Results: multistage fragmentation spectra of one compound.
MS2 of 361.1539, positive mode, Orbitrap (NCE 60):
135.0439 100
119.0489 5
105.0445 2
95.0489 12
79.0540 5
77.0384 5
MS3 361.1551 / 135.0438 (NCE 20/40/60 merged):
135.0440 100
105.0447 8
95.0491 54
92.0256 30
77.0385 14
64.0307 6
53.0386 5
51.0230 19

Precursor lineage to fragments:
C22H21N2O3+, minus C14H14N2O gives C8H7O2+
adduct	[M+H]+
formula	C22H20N2O3
smiles	COc1ccccc1C(=O)Nc1cccc(NC(=O)c2cccc(C)c2)c1
